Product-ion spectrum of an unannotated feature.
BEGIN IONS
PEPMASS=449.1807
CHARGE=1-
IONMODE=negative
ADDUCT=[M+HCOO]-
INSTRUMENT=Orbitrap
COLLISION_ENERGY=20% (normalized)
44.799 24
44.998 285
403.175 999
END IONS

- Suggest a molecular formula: C21H23F3N4O
- Putative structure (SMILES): O=C(NC1CCN(c2cc3c(nn2)CCCC3)CC1)c1cccc(C(F)(F)F)c1
- What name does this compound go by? N-[1-(5,6,7,8-tetrahydrocinnolin-3-yl)piperidin-4-yl]-3-(trifluoromethyl)benzamide
